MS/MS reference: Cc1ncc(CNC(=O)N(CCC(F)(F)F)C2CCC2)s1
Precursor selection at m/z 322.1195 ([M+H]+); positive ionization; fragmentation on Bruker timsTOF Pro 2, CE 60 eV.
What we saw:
mz,intensity,formula
70.995,93,
72.003,67,
86.006,68,C3H4NS+
100.022,60,C4H6NS+
112.022,184,C5H6NS+
113.030,999,
115.026,47,
155.028,846,C6H7N2OS+
157.024,48,
Ion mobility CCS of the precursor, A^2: 170.0
